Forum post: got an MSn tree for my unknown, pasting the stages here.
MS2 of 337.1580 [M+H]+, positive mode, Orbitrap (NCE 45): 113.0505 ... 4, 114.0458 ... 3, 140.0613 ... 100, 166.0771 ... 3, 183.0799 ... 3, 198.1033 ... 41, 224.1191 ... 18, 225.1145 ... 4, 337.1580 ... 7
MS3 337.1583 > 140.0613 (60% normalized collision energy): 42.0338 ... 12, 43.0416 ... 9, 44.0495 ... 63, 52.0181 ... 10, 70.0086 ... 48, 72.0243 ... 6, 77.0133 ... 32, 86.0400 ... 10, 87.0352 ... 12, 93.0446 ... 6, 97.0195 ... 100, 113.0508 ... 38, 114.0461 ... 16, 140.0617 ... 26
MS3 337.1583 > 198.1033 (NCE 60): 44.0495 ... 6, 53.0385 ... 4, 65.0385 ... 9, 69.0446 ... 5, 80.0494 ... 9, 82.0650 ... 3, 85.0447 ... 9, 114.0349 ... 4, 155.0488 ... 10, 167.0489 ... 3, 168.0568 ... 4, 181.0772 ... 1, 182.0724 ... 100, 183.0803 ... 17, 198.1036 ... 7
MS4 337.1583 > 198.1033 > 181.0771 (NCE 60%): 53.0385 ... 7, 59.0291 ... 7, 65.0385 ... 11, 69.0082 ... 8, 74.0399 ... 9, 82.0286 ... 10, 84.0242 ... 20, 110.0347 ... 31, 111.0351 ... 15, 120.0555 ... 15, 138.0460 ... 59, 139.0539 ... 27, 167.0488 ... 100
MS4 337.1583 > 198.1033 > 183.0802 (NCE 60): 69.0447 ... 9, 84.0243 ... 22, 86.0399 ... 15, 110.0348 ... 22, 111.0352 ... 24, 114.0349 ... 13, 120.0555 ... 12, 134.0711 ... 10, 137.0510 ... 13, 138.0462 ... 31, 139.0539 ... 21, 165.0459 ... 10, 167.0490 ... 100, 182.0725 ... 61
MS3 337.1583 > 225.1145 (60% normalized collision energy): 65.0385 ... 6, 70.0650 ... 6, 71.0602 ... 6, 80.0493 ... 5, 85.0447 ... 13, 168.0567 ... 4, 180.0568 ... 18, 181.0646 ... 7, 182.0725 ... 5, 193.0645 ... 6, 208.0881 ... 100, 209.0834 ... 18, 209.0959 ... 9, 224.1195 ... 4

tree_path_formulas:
C15H19F2N6O+ -(C9H12FN3O)-> C6H7FN3+
C15H19F2N6O+ -(C6H6FN3)-> C9H13FN3O+ -(H3N)-> C9H10FN2O+
C15H19F2N6O+ -(C6H6FN3)-> C9H13FN3O+ -(CH3)-> C8H10FN3O+
C15H19F2N6O+ -(C5H5FN2)-> C10H14FN4O+
{"formula": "C15H18F2N6O", "smiles": "CC(C)c1nc(N2CCN(c3ncncc3F)CC2)[nH]c(=O)c1F"}
